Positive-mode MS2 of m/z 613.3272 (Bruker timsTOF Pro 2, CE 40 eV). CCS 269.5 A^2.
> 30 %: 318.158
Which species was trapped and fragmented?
[2M+Na]+
Exact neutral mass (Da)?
295.1685
From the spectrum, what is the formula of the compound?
C18H21N3O
